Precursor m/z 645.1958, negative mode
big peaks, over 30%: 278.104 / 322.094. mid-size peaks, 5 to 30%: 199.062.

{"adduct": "[2M-H]-", "neutral_mass": "323.1018", "formula": "C16H13N5O3", "fragments": "322.094 C16H12N5O3-; 199.062 C10H7N4O-", "groups": "carboxylic acid, amide, benzene ring, pyridine", "smiles": "Cc1nc(-c2cccc(NC(=O)c3ccc(C(=O)O)nc3)c2)n[nH]1", "instrument": "Bruker timsTOF Pro 2", "collision_energy": "stepped 20/40/60 eV", "ccs": "254.7"}
